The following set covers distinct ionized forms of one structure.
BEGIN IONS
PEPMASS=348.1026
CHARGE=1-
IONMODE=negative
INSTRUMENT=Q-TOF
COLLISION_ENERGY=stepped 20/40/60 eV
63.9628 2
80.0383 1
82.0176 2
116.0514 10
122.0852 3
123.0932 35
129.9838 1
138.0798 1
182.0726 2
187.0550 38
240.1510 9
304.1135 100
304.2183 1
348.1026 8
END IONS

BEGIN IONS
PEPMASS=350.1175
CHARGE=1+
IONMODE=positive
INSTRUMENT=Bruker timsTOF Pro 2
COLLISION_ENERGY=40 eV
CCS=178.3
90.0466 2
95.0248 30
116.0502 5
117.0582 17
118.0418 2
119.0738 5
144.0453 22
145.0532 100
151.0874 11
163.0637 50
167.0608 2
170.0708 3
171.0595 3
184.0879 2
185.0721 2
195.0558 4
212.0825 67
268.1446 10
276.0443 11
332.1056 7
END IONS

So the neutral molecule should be 349.1099 from 348.1026 as [M-H]-, 349.1102 from 350.1175 as [M+H]+.
Formula: C16H19N3O4S
Fragments: from the [M+H]+ precursor, 276.0443 C12H10N3O3S+; 163.0637 C9H9NO2+; 145.0532 C9H7NO+; 144.0453 C9H6NO+; 117.0582 C8H7N+
Smiles: c1ccc(C(=O)O)c2c1CCN2S(=O)(=O)c1cn(CC(C)C)cn1
